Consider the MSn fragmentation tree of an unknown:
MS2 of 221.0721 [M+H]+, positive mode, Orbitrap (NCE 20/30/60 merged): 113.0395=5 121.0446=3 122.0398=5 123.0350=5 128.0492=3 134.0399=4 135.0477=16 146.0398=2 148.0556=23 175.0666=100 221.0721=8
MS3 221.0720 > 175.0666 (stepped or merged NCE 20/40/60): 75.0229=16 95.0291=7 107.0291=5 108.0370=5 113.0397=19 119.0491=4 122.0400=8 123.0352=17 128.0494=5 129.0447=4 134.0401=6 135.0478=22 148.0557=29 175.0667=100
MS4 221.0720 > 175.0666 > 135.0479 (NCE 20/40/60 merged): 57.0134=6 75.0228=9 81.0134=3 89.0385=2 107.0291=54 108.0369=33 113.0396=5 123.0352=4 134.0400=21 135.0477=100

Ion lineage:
C11H10FN2O2+ -(CH2O2)-> C10H8FN2+ -(C2H2N)-> C8H6FN+
Formula	C11H9FN2O2
Smiles	O=C(O)Cc1ccn(-c2ccc(F)cc2)n1
